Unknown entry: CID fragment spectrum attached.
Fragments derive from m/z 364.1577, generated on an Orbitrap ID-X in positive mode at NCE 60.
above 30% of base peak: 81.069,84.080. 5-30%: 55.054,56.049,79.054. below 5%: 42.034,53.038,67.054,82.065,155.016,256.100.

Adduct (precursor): [M+H]+
Theoretical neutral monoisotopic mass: 363.1504
Elemental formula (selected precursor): C19H26NO4S+
Key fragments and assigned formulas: 84.080 C5H10N+; 81.069 C6H9+; 79.054 C6H7+
Which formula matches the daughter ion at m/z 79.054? C6H7+
Q: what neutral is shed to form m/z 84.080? C14H16O4S
Which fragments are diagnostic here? 84.080 = tetrahydropyridinium (piperidine type)
Neutral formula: C19H25NO4S
Unsaturation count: 8
Please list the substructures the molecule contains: amide, methoxy, benzene ring, piperidine
Structure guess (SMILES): COc1ccc(S(=O)(=O)C2CCN(C(=O)C3CC=CCC3)CC2)cc1
